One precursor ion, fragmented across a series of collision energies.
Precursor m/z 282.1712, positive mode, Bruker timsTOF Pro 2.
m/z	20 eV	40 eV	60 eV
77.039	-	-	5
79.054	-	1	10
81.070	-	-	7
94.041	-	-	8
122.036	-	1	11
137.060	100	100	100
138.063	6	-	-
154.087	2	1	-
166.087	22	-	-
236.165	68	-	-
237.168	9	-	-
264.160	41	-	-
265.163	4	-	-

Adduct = [M+H]+
Fragments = 264.160 C15H22NO3+; 236.165 C14H22NO2+; 166.087 C9H12NO2+; 137.060 C8H9O2+; 122.036 C7H6O2+
Formula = C15H23NO4
Smiles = OC(=O)C(CC)(CC)CNC(=O)c1oc(CC)cc1C
